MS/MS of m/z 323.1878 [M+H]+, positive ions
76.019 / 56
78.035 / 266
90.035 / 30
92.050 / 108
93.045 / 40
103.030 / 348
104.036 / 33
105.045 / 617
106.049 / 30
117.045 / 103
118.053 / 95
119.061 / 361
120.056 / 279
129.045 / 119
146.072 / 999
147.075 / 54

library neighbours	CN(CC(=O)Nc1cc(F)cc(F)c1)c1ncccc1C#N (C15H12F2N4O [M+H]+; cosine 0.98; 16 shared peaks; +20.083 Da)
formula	C19H22N4O
fragments	146.072 C8H8N3+; 129.045 C8H5N2+; 120.056 C6H6N3+; 119.061 C7H7N2+; 105.045 C6H5N2+; 103.030 C6H3N2+; 92.050 C6H6N+; 78.035 C5H4N+
groups	tertiary amine, nitrile, benzene ring, pyridine, morpholine
smiles	CN(CC1OCCN(C)C1c1ccccc1)c1ncccc1C#N
instrument	Bruker timsTOF Pro 2
collision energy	60 eV
ccs	172.8
